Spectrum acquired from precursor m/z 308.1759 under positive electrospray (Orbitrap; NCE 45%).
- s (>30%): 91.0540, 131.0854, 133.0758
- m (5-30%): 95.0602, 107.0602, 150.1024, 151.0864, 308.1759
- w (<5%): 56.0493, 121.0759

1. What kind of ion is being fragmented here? [M+H]+
2. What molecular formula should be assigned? C19H21N3O
3. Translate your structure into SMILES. c1ccc2c(c1)CCCC2C(=O)NC1CN(c2ccccn2)C1
